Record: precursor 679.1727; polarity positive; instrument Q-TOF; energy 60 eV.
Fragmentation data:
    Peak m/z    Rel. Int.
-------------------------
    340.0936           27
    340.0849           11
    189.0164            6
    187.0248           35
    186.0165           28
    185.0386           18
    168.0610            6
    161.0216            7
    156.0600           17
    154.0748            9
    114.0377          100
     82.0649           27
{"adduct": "[2M+H]+", "formula": "C13H17N5O2S2", "precursor_ion": "C26H35N10O4S4+", "smiles": "C1CCN(c2nnc(SCc3cc(=O)n(C)c(=O)n3C)s2)C1"}
